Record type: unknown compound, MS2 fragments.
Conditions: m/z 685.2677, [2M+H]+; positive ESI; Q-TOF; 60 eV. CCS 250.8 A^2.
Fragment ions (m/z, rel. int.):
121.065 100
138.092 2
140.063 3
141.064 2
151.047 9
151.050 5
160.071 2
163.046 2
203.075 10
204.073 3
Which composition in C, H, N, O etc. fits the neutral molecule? C15H17F3N4O2
Which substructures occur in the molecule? urea; furan; pyrazole; trifluoromethyl
Resolved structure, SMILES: Cn1cc(CNC(=O)NC2CCCc3occc32)c(C(F)(F)F)n1
